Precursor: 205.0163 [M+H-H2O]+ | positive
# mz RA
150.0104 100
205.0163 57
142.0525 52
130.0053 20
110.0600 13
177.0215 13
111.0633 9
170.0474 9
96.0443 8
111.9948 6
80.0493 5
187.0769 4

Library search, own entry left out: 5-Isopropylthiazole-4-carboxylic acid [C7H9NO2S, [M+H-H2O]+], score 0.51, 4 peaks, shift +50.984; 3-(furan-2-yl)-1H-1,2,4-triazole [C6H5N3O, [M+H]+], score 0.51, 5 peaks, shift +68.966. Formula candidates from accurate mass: C10H7ClN2O2 (-0.1 ppm), C9H7N2O3P (+0.7 ppm), C7H10O6S (-1.0 ppm), C8H3FN4O3 (+3.0 ppm), C5H10ClF3N2S (-4.2 ppm); 10 CHNOPSFCl formulas within 5 ppm. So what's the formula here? C10H7ClN2O2. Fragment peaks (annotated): 177.0215 C9H6ClN2+, 170.0474 C10H6N2O+, 142.0525 C9H6N2+, 111.9948 C5H3ClN+, 96.0443 C5H6NO+, 80.0493 C5H6N+. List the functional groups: carboxylic acid; pyridine; aryl chloride. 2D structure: O=C(O)c1cccn1-c1ncccc1Cl. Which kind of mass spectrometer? Orbitrap ID-X. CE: NCE 45.
